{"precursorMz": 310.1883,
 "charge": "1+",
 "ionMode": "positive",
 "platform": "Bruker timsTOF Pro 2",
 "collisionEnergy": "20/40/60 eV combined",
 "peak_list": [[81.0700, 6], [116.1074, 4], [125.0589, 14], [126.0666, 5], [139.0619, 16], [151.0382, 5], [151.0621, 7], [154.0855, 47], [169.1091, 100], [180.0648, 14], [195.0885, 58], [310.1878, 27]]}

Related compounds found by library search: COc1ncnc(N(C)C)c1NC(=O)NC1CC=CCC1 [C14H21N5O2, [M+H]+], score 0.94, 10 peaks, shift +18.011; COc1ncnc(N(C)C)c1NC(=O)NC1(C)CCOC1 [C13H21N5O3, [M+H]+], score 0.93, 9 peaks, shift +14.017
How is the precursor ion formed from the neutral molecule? [M+H]+
Composition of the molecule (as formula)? C14H23N5O3
Key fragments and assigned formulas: 195.0885 C8H11N4O2+, 169.1091 C7H13N4O+, 139.0619 C5H7N4O+
Deduced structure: n1cnc(N(C)C)c(NC(=O)NC2CCCCC2O)c1OC
